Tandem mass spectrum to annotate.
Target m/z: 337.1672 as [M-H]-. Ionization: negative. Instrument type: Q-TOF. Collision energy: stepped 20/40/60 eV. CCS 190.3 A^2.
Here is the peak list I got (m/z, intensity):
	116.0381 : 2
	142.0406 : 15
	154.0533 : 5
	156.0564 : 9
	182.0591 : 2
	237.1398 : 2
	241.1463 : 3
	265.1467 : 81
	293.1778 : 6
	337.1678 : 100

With [M-H]- as the ion type, we get M = 337.1672 + 1.0073 = 338.1745.
Candidates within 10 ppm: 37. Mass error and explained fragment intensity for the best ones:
C19H22N4O2 +0.6 ppm, 100%
C11H26N6O4S +2.5 ppm, 99%
C17H27N2O3P -4.3 ppm, 89%
C12H19FN10O +5.2 ppm, 95%
Coverage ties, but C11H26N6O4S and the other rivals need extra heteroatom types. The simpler C19H22N4O2 is right (+0.6 ppm; RDBE 11).
Interpreting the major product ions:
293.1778 C18H21N4-, loss of carbon dioxide (CO2)
265.1467 C16H17N4-, loss of C3H4O2
241.1463 C14H17N4-, loss of C5H4O2
All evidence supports C19H22N4O2 with the connectivity O=C(O)CCCc1nc2ccccc2c2nc(C3CCCCC3)nn12.
